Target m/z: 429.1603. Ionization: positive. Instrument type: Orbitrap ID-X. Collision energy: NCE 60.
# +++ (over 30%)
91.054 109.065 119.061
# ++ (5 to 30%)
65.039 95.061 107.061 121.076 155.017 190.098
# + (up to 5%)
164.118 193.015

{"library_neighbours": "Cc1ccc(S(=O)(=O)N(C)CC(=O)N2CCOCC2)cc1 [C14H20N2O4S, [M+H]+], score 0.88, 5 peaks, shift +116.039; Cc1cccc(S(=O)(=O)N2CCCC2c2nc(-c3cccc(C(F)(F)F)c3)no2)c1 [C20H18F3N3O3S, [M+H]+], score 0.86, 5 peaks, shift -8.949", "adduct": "[M+H]+", "neutral_mass": "428.1518", "candidate_formulas": "C24H23F3N2S (-0.9 ppm), C22H30Cl2O4 (+2.1 ppm), C21H24N4O4S (+2.8 ppm); 98 CHNOPSFCl formulas within 5 ppm", "formula": "C21H24N4O4S", "precursor_ion": "C21H25N4O4S+", "fragments": "155.017 C7H7O2S+, 119.061 C7H7N2+, 109.065 C7H9O+, 95.061 C5H7N2+, 91.054 C7H7+", "groups": "amide; lactam; sulfonamide; benzene ring; pyridine; piperazine", "smiles": "Cc1ccc(S(=O)(=O)N2C(=O)CCC2C(=O)N2CCN(c3ccccn3)CC2)cc1", "name": "1-(4-METHYLBENZENESULFONYL)-5-[4-(PYRIDIN-2-YL)PIPERAZINE-1-CARBONYL]PYRROLIDIN-2-ONE"}
